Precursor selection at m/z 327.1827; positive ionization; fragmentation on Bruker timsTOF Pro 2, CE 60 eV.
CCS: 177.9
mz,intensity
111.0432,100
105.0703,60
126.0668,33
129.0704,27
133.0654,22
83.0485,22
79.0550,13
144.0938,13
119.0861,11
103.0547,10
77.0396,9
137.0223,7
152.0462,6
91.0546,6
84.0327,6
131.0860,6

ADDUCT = [M+H]+
FORMULA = C18H22N4O2
SMILES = COc1cncnc1NC(=O)N1CCCC1c1cccc(C)c1C
